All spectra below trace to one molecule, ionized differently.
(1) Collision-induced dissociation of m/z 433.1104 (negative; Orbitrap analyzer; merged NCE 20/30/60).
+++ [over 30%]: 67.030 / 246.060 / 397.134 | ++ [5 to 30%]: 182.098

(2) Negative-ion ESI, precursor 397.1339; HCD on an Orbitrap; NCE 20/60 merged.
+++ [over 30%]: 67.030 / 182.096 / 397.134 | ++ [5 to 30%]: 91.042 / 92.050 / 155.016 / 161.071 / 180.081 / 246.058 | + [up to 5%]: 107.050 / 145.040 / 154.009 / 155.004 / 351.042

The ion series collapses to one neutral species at 398.1410 from 433.1104 as [M+Cl]-, 398.1412 from 397.1339 as [M-H]-.
FORMULA	C20H22N4O3S
FRAGMENTS	from the [M-H]- precursor, 246.058 C13H12NO2S-, 107.050 C7H7O-, 92.050 C6H6N-, 91.042 C6H5N-, 67.030 C3H3N2-
SMILES	Cc1ccc(S(=O)(=O)Nc2ccccc2C(=O)NCCCn2ccnc2)cc1
NAME	N-[3-(1H-imidazol-1-yl)propyl]-2-{[(4-methylphenyl)sulfonyl]amino}benzamide
